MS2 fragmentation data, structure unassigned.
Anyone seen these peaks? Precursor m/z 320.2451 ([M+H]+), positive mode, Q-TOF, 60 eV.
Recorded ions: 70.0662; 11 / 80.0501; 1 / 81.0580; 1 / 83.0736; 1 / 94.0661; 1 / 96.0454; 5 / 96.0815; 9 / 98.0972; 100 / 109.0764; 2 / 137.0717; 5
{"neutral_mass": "319.2372", "formula": "C17H29N5O", "rdbe": "6", "smiles": "COc1ncc(CN2CCN(C3CCCN(C)C3)CC2)c(C)n1"}
